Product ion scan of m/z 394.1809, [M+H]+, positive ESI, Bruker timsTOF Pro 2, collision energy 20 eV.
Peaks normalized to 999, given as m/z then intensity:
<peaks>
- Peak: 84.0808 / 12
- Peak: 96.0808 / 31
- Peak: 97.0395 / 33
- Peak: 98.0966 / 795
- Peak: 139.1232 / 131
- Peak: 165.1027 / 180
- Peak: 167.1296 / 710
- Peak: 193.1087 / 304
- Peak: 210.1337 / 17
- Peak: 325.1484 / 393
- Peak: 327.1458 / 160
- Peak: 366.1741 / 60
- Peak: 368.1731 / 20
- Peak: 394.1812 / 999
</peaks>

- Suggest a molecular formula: C19H25ClFN5O
- Write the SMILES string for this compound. C1CN(C(=O)NCC(C)(C)c2ccc(F)cc2Cl)CCC1Cn1ccnn1
